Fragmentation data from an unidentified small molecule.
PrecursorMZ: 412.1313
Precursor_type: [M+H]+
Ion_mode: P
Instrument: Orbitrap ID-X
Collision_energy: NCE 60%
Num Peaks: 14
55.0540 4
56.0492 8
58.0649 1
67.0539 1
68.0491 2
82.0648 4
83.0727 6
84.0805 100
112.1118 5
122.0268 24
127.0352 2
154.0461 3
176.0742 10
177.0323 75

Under [M+H]+, neutral M equals 412.1313 - 1.0073 = 411.1240 Da.
96 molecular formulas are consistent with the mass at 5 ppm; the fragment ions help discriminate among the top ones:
C16H21F4N3O3S +0.1 ppm, 100%
C22H22FN3S2 +0.3 ppm, 100%
C17H14F5N7 +2.3 ppm, 100%
Coverage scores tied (C16H21F4N3O3S, C17H14F5N7); formula set to C16H21F4N3O3S (+0.1 ppm, RDBE 6).
Peak-by-peak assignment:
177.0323 C8H5F4+, loss of C8H17N3O3S
176.0742 C7H14NO2S+, loss of C9H8F4N2O
122.0268 C3H8NO2S+, loss of C13H14F4N2O
84.0805 C5H10N+, loss of C11H12F4N2O3S; tetrahydropyridinium (piperidine type)
83.0727 C5H9N+, loss of C11H13F4N2O3S
82.0648 C5H8N+, loss of C11H14F4N2O3S
56.0492 C3H6N+, loss of C13H16F4N2O3S
55.0540 C4H7+, loss of C12H15F4N3O3S
For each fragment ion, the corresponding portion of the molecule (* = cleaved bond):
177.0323 *Cc1ccc(F)cc1C(F)(F)F
176.0742 *C1CCN(S(=O)(=O)CC)CC1
84.0805 *C1CCN(*)CC1
83.0727 *C1CCN(*)CC1
Note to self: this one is CCS(=O)(=O)N1CCC(NC(=O)NCc2ccc(F)cc2C(F)(F)F)CC1, C16H21F4N3O3S.
